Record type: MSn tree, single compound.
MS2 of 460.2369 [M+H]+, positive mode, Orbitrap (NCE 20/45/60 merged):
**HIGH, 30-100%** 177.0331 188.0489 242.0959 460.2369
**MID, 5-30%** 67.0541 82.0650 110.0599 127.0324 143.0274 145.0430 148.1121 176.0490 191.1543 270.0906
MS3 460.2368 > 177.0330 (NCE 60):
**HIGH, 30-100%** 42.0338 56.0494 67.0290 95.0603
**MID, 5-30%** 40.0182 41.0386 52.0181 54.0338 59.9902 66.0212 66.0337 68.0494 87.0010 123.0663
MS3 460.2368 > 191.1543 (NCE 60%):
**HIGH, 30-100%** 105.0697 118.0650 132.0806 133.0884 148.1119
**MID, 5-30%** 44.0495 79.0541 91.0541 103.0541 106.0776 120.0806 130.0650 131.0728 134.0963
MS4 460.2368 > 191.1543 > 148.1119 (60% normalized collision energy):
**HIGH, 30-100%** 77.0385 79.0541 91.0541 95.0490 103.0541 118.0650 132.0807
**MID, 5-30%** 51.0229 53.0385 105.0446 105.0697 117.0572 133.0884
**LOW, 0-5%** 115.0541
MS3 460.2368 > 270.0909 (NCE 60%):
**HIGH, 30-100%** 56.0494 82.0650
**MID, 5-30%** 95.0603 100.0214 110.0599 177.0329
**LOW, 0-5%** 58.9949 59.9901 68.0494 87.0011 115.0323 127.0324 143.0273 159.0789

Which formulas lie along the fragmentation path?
C23H34N5O3S+ -(C11H15N3O3S)-> C12H19N2+ -(C2H5N)-> C10H14N+
C23H34N5O3S+ -(C12H18N2)-> C11H16N3O3S+
Formula: C23H33N5O3S
Smiles: CCn1cnc(S(=O)(=O)N2CCC(C(=O)N3CCN(c4cc(C)ccc4C)CC3)CC2)c1
Name: 1-(2,5-DIMETHYLPHENYL)-4-{1-[(1-ETHYL-1H-IMIDAZOL-4-YL)SULFONYL]PIPERIDINE-4-CARBONYL}PIPERAZINE
